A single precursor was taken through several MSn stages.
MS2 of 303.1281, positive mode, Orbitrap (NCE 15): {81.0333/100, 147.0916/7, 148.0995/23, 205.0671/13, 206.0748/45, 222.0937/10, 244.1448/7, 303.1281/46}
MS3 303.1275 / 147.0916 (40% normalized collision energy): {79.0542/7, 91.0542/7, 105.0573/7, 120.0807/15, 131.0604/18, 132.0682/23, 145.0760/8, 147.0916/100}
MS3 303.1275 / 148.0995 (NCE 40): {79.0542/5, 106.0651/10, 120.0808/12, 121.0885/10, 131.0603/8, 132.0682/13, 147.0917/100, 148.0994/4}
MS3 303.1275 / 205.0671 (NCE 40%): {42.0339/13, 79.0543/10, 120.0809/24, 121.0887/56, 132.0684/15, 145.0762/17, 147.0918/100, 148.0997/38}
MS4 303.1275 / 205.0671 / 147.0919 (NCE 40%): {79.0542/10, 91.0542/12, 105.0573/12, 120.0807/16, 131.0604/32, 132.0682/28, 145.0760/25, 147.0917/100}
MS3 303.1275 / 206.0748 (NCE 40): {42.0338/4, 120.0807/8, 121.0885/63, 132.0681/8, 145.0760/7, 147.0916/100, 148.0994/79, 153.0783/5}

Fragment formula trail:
C15H19N4OS+, minus C6H8N2OS gives C9H11N2+
C15H19N4OS+, minus C6H7N2OS gives C9H12N2+
C15H19N4OS+, minus C5H7NO gives C10H12N3S+
- Name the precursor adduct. [M+H]+
- Provide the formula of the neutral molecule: C15H18N4OS
- What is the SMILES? CN(C)c1ccc(C=NNC(=S)NCc2ccco2)cc1
